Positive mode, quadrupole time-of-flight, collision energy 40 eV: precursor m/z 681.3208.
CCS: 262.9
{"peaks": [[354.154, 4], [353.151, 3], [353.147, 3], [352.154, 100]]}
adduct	[2M+Na]+
formula	C17H20FN5O
